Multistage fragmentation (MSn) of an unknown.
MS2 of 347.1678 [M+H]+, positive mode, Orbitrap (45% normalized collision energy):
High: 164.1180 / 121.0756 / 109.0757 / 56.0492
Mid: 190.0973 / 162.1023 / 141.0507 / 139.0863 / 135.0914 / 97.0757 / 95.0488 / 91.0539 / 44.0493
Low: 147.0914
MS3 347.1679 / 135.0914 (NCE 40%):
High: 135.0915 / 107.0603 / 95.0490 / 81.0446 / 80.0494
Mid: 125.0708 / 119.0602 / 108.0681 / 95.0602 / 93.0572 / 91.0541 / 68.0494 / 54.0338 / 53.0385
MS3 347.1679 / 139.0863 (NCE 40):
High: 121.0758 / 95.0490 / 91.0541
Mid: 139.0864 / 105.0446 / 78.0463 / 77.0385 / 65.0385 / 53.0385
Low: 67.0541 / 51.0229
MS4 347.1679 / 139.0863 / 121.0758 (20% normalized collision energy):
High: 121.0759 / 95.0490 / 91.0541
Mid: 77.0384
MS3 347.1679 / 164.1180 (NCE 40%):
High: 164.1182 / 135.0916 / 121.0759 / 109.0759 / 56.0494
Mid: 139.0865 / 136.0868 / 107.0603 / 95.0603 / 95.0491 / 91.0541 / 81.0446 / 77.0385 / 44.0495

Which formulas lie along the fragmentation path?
C18H21F2N4O+, minus C10H10F2N2O gives C8H11N2+
C18H21F2N4O+, minus C9H7F2NO gives C9H14N3+
Q: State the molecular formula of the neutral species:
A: C18H20F2N4O
Q: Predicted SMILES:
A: O=C(NC(c1ccccc1)C(F)F)N1CCn2nc(C3CC3)cc2C1
